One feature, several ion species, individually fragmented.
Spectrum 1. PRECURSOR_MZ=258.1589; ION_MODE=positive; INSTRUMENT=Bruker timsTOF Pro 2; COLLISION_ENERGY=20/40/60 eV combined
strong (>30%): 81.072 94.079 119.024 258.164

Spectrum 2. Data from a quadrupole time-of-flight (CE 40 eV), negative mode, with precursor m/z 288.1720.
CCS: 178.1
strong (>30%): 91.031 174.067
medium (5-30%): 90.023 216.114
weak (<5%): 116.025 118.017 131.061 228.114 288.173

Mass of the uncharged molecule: 289.1778 from 258.1589 as [M+H-CH3OH]+; 289.1793 from 288.1720 as [M-H]-.
Q: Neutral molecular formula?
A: C16H23N3O2
Q: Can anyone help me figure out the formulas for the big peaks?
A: from the [M-H]- precursor, 216.114 C12H14N3O-; 174.067 C9H8N3O-; 118.017 C6H2N2O-; 91.031 C5H3N2-; 90.023 C5H2N2-
Q: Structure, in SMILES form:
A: C1(CC)(CC)C(NC(=O)c2c[nH]c(C#N)c2)C(C)C1OC
